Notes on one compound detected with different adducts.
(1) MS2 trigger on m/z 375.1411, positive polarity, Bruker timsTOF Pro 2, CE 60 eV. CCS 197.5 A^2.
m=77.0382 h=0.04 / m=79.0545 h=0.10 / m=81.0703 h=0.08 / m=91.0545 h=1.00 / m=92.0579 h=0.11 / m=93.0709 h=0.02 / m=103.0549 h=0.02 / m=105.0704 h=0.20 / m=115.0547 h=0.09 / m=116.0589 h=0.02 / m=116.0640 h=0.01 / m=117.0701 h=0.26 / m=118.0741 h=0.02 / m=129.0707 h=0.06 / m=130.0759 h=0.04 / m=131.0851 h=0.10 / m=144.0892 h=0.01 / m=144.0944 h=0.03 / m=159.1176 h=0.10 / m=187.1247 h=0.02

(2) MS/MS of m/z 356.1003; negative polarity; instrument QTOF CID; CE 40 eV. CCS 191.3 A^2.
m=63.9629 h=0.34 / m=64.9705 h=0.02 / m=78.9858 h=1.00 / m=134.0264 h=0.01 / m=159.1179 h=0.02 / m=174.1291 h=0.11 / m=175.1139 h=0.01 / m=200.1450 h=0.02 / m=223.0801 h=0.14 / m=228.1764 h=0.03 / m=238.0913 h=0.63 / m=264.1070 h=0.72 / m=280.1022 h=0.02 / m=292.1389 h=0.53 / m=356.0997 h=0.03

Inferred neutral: 357.1073 from 375.1411 as [M+NH4]+, 357.1076 from 356.1003 as [M-H]-
Chemical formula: C16H23NO4S2
Peak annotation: from the [M-H]- precursor, 292.1389 C16H22NO2S-, 264.1070 C14H18NO2S-, 238.0913 C12H16NO2S-, 78.9858 CH3O2S-, 63.9629 O2S-
Which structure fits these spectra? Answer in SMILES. O=S1(=O)CCC(NS(=O)(=O)c2ccc(C3CCCCC3)cc2)C1
